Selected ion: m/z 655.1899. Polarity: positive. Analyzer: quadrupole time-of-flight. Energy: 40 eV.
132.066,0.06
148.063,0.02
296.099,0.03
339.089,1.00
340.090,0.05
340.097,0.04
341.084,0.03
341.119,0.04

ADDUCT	[2M+Na]+
FORMULA	C15H16N4O2S
